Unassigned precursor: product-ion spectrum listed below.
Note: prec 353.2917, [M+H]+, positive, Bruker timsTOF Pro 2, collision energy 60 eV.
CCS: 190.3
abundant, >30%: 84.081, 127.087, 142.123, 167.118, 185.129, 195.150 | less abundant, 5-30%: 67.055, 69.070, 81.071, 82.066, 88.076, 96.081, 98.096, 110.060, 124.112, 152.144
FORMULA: C19H36N4O2
SMILES: O=C(NCC1CCN(CCO)CC1)NC1CCN(C2CCCC2)CC1
NAME: 1-(1-cyclopentylpiperidin-4-yl)-3-{[1-(2-hydroxyethyl)piperidin-4-yl]methyl}urea
